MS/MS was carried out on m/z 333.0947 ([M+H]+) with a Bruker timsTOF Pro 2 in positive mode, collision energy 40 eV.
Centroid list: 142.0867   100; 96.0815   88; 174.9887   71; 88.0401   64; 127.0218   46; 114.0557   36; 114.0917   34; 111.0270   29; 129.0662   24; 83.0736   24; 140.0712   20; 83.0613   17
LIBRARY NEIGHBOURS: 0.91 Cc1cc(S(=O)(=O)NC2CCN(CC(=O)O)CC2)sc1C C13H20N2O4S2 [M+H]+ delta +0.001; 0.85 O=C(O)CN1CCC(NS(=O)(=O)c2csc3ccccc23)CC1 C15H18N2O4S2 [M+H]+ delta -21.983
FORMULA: C13H20N2O4S2
SMILES: Cc1cc(C)c(S(=O)(=O)NC2CCN(CC(=O)O)CC2)s1
